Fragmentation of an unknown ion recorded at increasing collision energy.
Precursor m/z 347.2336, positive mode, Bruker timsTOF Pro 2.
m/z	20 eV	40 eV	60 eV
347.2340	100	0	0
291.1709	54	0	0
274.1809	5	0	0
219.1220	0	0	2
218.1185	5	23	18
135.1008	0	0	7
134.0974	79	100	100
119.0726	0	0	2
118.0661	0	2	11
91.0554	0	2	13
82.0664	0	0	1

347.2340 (C20H31N2O3+) dominates at low energy and 134.0974 (C9H12N+) at high energy.
Question: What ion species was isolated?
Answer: [M+H]+
Question: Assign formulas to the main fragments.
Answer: 291.1709 C16H23N2O3+; 218.1185 C13H16NO2+; 134.0974 C9H12N+; 118.0661 C8H8N+; 91.0554 C7H7+
Question: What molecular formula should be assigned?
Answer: C20H30N2O3
Question: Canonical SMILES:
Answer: O=C(OC(C)(C)C)C1CCN(C(=O)C(c2ccccc2)N(C)C)CC1
